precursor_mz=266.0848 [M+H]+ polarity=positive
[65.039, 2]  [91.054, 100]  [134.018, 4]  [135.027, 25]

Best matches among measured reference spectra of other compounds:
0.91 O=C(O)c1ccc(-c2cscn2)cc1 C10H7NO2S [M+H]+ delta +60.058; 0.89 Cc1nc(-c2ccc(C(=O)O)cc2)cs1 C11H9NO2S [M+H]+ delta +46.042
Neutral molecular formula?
C13H15NO3S
What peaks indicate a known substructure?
91.054 = benzyl/tropylium
Putative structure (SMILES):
CCN(CC(=O)O)C(=O)C1CSc2ccccc21
Instrument:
Bruker timsTOF Pro 2
CE:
60 eV
Collision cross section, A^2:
154.8
